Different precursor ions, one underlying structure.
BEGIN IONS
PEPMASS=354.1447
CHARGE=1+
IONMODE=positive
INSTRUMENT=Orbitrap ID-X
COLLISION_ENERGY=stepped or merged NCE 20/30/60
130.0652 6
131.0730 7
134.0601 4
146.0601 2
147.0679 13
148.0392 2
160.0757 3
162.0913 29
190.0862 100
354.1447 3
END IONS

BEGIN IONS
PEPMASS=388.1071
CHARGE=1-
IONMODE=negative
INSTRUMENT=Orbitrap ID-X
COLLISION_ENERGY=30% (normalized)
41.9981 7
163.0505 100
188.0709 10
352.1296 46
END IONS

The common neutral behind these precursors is 353.1374 from 354.1447 as [M+H]+, 353.1377 from 388.1071 as [M+Cl]-.
1. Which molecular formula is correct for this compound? C19H19N3O4
2. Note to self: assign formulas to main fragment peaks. from the [M+H]+ precursor, 190.0862 C11H12NO2+; 162.0913 C10H12NO+; 147.0679 C9H9NO+; 131.0730 C9H9N+; 130.0652 C9H8N+
3. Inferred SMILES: COc1cccc(N2CC(NC(=O)c3cccc(C(N)=O)c3)CC2=O)c1
